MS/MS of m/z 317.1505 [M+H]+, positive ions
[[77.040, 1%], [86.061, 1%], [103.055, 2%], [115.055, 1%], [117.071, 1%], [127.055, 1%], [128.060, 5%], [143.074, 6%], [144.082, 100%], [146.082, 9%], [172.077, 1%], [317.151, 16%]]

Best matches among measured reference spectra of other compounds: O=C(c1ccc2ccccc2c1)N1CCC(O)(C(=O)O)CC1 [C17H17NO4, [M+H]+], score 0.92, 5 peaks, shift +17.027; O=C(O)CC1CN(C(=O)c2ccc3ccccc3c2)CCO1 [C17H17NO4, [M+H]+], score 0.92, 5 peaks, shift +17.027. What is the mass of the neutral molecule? 316.1423. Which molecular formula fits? C17H20N2O4. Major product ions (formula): 146.082 C6H12NO3+, 144.082 C10H10N+, 143.074 C10H9N+. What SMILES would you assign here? Cn1cc(CC(=O)N2CCOC(CC(=O)O)C2)c2ccccc21. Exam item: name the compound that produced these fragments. 2-{4-[2-(1-methyl-1H-indol-3-yl)acetyl]morpholin-2-yl}acetic acid. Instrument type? Bruker timsTOF Pro 2. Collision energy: 20/40/60 eV combined. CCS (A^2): 175.4.
